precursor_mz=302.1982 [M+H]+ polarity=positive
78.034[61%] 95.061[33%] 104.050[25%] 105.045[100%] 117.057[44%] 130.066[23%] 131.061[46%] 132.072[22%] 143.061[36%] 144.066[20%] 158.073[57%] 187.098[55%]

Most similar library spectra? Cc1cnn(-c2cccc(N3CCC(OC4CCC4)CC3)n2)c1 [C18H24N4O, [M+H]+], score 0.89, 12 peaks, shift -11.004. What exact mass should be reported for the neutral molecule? 301.1903. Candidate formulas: C16H23N5O (+2.2 ppm), C16H31NS2 (+3.8 ppm), C15H27NO5 (+6.6 ppm); 10 CHNOPSFCl formulas within 10 ppm. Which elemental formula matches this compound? C16H23N5O. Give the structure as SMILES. OCCNC1CCN(c2cccc(-n3cc(C)cn3)n2)CC1. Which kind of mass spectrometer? Bruker timsTOF Pro 2. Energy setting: 60 eV. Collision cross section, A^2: 169.9.
